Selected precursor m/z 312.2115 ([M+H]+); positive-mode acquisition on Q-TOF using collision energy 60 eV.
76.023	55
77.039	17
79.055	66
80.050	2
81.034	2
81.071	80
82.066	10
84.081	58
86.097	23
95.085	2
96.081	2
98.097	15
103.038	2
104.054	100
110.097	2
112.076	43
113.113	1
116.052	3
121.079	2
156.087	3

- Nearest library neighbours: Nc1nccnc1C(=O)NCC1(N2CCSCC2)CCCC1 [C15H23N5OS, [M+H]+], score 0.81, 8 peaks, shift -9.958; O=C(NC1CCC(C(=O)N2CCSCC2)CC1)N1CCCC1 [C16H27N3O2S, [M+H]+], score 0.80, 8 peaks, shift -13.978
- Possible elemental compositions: C13H30FN3O2S (-0.2 ppm), C16H29N3OS (+3.5 ppm), C12H29N3O6 (-4.5 ppm); 14 CHNOPSFCl formulas within 10 ppm
- Molecular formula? C16H29N3OS
- Which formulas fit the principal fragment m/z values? 104.054 C4H10NS+, 84.081 C5H10N+, 81.071 C6H9+, 79.055 C6H7+, 76.023 C2H6NS+
- Canonical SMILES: CN(C(=O)NCC1(N2CCSCC2)CCCC1)C1CCC1
